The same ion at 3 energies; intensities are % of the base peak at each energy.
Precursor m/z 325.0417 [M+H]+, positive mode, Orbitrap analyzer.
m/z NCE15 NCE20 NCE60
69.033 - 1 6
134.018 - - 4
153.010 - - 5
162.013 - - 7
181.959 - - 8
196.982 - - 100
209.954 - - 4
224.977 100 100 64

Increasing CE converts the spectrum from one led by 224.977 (C10H6ClO2S+) to one led by 196.982 (C9H6ClOS+).
fragments	224.977 C10H6ClO2S+, 196.982 C9H6ClOS+
formula	C14H13ClN2O3S
class	1-benzothiophenes
smiles	COc1ccc2c(Cl)c(C(=O)NNC(=O)C3CC3)sc2c1
